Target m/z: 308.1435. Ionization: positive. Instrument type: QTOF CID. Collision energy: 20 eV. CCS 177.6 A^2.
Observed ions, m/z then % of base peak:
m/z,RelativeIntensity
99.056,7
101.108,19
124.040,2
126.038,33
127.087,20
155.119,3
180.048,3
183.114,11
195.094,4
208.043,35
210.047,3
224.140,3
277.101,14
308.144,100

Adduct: [M+H]+
Formula: C15H21N3O2S
Smiles: CN(C(=O)C1CC(=O)N(C)C1c1cccs1)C1CCNC1
